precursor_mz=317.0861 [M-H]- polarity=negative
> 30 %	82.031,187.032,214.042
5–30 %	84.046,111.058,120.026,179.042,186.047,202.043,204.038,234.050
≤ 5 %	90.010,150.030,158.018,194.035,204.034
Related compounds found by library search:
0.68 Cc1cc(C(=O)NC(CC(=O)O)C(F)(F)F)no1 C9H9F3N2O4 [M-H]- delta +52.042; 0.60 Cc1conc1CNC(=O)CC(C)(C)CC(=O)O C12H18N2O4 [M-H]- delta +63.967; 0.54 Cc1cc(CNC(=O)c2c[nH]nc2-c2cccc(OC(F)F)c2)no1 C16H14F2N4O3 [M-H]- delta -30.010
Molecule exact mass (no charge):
318.0928
Which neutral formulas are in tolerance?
C15H12F2N4O2 (+1.7 ppm), C13H18O9 (-5.4 ppm), C7H17ClF2N8S (-6.2 ppm); 69 CHNOPSFCl formulas within 10 ppm
Chemical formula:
C15H12F2N4O2
What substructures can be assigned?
amide; benzene ring; pyrazole; aryl fluoride
Inferred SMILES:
c1(F)cccc(F)c1-c1n[nH]cc1C(=O)NCc1cc(C)on1
Which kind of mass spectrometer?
Bruker timsTOF Pro 2
Energy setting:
40 eV
CCS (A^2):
172.6
